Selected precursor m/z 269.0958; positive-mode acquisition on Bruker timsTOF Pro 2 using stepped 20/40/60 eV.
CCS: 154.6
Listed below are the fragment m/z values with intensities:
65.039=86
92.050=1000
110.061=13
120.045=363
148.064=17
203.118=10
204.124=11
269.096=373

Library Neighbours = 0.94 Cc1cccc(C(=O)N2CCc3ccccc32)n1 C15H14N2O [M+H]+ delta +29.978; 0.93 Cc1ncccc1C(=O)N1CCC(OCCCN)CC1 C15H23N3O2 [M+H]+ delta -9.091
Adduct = [M+H]+
Formula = C12H16N2O3S
Precursor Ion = C12H17N2O3S+
Fragments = 120.045 C7H6NO+; 92.050 C6H6N+; 65.039 C5H5+
Groups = amide, sulfone, pyridine
Name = N-(1,1-dioxo-1lambda6-thiolan-3-yl)-N,6-dimethylpyridine-2-carboxamide
Smiles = Cc1cccc(C(=O)N(C)C2CCS(=O)(=O)C2)n1
